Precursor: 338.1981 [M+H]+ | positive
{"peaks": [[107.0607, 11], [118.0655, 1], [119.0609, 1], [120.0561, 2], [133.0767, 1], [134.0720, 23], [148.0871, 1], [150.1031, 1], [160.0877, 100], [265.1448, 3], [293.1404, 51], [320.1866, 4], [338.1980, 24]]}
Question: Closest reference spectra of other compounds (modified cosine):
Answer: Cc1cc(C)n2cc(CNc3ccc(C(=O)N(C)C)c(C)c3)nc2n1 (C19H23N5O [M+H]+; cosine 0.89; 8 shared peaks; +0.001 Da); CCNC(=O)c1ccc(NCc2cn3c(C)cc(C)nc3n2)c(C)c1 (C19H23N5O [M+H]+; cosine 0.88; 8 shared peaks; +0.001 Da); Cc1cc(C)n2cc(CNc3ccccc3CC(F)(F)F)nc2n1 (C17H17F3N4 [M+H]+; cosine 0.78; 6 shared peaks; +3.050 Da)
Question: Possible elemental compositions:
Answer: C19H23N5O (+1.7 ppm), C16H29F2NO2S (+6.3 ppm), C14H29FN3O3P (-6.6 ppm), C13H28ClN5O3 (+8.2 ppm), C17H33Cl2NO (-9.2 ppm); 23 CHNOPSFCl formulas within 10 ppm
Question: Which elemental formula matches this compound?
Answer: C19H23N5O
Question: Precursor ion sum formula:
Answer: C19H24N5O+
Question: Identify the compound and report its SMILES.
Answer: Cc1cc(C)n2cc(CNc3ccccc3CC(=O)N(C)C)nc2n1
Question: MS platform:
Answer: Bruker timsTOF Pro 2
Question: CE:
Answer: 20/40/60 eV combined
Question: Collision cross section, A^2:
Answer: 179.6
